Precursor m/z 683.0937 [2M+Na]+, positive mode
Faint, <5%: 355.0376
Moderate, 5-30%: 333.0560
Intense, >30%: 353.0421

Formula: C15H11ClN4O3
Instrument: Bruker timsTOF Pro 2
Collision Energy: stepped 20/40/60 eV
Ccs: 231.2
